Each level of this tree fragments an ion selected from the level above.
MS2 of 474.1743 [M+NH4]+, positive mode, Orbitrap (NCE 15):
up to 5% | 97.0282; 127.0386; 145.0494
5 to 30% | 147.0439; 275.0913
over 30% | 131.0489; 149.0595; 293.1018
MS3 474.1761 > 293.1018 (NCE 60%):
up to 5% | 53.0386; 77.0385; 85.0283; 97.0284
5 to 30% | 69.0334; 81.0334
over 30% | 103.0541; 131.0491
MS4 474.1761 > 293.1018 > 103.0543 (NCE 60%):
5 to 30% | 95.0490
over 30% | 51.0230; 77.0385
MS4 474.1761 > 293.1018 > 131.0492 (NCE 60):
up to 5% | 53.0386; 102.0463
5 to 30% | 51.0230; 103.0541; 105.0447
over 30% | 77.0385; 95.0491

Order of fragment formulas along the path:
C24H28NO9+ -(C9H11NO3)-> C15H17O6+ -(C7H10O6)-> C8H7+
C24H28NO9+ -(C9H11NO3)-> C15H17O6+ -(C6H10O5)-> C9H7O+
Question: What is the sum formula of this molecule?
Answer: C24H24O9
Question: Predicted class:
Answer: Cinnamic acid esters
Question: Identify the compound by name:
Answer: 1-O-Cinnamoyl-6-O-p-coumaroyl-b-D-glucopyranose
Question: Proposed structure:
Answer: O=C(C=Cc1ccc(O)cc1)OCC1OC(OC(=O)C=Cc2ccccc2)C(O)C(O)C1O
